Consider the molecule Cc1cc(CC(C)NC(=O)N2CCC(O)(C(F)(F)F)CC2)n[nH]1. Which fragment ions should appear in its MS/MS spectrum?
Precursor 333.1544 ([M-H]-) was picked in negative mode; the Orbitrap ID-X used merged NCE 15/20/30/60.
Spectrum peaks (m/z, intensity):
164.082 100 <C8H10N3O->; 138.104 39 <C7H12N3->; 41.998 23 <CNO->; 333.154 20 <C14H20F3N4O2->; 95.062 19 <C5H7N2->; 181.109 10 <C8H13N4O->; 263.151 10 <C13H19N4O2->; 68.996 9 <CF3->
